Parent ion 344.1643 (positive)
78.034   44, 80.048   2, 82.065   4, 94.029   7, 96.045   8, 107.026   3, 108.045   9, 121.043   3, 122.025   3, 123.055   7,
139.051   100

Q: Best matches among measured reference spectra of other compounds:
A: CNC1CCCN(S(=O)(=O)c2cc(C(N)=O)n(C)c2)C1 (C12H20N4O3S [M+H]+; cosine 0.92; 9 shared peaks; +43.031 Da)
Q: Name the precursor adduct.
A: [M+H]+
Q: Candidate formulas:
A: C15H25N3O4S (+1.3 ppm), C18H22ClN5 (+1.9 ppm), C10H26ClN7O2S (+3.8 ppm), C21H20F3N (+6.5 ppm), C12H29N3O4S2 (-8.5 ppm); 50 CHNOPSFCl formulas within 10 ppm
Q: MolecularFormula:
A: C15H25N3O4S
Q: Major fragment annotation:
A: 123.055 C6H7N2O+; 108.045 C6H6NO+; 94.029 C5H4NO+; 82.065 C5H8N+; 78.034 C5H4N+
Q: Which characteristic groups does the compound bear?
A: amide; alcohol; sulfonamide
Q: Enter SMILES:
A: CC(O)CN(C1CCCCC1)S(=O)(=O)c1cc(C(N)=O)n(C)c1
Q: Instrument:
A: Bruker timsTOF Pro 2
Q: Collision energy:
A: 60 eV
Q: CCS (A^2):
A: 177.9
